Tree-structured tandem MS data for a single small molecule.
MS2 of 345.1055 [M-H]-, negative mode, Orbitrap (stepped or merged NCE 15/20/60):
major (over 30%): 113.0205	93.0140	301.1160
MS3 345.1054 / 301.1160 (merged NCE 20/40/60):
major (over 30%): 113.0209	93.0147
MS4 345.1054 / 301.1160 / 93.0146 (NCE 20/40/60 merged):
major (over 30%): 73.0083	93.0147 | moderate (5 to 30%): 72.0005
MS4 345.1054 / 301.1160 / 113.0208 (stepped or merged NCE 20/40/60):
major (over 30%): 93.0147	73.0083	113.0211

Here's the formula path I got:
C18H15F2N2O3-, minus CO2 gives C17H15F2N2O-, minus C11H13FN2O gives C6H2F-
C18H15F2N2O3-, minus CO2 gives C17H15F2N2O-, minus C11H12N2O gives C6H3F2-
1. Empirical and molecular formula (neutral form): C18H16F2N2O3
2. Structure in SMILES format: Cc1ccc(N2CC(CNC(=O)c3c(F)cccc3F)OC2=O)cc1
